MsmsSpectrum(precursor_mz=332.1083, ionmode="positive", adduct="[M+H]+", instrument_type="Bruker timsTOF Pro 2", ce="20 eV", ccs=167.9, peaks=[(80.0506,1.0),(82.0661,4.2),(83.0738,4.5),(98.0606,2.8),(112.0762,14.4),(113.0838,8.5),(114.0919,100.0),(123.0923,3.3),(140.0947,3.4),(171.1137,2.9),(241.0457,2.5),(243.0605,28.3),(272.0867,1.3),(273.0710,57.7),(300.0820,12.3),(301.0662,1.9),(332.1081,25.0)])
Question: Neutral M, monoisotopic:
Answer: 331.1002
Question: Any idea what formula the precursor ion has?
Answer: C13H19FN3O4S+
Question: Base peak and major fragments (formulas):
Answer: 300.0820 C12H15FN3O3S+, 273.0710 C11H14FN2O3S+, 243.0605 C10H12FN2O2S+, 114.0919 C6H12NO+, 112.0762 C6H10NO+
Question: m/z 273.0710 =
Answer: C11H14FN2O3S+
Question: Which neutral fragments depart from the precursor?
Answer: CH4O (methanol) to 300.0820
Question: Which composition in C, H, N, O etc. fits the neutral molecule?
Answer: C13H18FN3O4S
Question: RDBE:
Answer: 6
Question: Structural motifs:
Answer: amide; methoxy; sulfonamide; pyridine; pyrrolidine; aryl fluoride
Question: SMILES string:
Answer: CNC(=O)C1(COC)CCCN1S(=O)(=O)c1cncc(F)c1
